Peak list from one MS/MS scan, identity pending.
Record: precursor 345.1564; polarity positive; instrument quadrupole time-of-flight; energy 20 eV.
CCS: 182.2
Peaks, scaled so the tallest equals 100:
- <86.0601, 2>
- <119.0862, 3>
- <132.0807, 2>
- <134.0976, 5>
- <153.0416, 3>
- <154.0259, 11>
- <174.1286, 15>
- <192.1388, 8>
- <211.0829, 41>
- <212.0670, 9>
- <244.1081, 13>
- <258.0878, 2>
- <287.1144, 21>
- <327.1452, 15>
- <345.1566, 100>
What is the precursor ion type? [M+H]+
What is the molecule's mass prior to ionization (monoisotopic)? 344.1485
What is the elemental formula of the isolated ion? C17H21N4O4+
Write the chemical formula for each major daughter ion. 327.1452 C17H19N4O3+, 287.1144 C14H15N4O3+, 212.0670 C8H10N3O4+, 211.0829 C8H11N4O3+, 192.1388 C12H18NO+, 174.1286 C12H16N+, 154.0259 C5H4N3O3+, 134.0976 C9H12N+
m/z 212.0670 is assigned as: C8H10N3O4+
Which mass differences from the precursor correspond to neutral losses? H2O (water) to 327.1452
Which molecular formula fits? C17H20N4O4
Note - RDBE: 10
Groups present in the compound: amide, nitro, benzene ring, morpholine, pyrazole
Connectivity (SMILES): Cc1ccccc1C1CN(C(=O)c2n[nH]c(C)c2[N+](=O)[O-])C(C)CO1
